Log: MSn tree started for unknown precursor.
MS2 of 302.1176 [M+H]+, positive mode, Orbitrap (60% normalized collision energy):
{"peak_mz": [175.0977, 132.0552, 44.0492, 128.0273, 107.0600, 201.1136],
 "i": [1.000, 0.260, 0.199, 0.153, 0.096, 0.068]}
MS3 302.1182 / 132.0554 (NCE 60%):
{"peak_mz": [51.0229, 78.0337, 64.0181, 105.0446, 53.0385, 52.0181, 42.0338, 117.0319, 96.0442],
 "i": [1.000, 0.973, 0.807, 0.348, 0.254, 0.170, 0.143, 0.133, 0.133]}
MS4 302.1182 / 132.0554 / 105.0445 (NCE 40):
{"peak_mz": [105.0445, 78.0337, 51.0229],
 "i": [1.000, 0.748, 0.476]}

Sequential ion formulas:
C13H16N7S+, minus C6H10N4S gives C7H6N3+, minus CHN gives C6H5N2+
FORMULA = C13H15N7S
SMILES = Cn1ccc2c(N3CCN(c4cnsn4)CC3)ncnc21
